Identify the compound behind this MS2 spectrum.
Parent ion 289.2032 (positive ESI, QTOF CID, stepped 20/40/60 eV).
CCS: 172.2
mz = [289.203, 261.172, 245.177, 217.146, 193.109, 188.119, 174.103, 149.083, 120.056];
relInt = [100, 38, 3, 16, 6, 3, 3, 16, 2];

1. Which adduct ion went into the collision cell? [M+H]+
2. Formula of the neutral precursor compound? C16H24N4O
3. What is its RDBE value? 7
4. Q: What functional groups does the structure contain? aniline nitrogen; piperidine; morpholine; pyrimidine
5. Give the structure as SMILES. c1cc(N2CCC3(CCC3)CC2)nc(N2CCOCC2)n1
6. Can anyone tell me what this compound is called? 7-[2-(morpholin-4-yl)pyrimidin-4-yl]-7-azaspiro[3.5]nonane
